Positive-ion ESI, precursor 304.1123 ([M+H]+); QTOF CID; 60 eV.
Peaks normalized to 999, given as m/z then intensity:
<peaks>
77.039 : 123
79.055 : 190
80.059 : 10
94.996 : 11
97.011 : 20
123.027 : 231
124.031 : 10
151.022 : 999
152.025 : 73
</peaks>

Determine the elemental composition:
C15H17N3O2S
Best-matching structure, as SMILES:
Cc1nc(C2CCCN2C(=O)c2cc3c(s2)CCC3)no1
What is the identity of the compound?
3-(1-{4H,5H,6H-cyclopenta[b]thiophene-2-carbonyl}pyrrolidin-2-yl)-5-methyl-1,2,4-oxadiazole
